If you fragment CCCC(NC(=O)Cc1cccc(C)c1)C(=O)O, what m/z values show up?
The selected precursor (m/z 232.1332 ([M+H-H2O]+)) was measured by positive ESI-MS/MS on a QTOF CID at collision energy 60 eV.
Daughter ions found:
strong (>30%): 77.0387 79.0540 103.0545 105.0699
weak (<5%): 102.0469
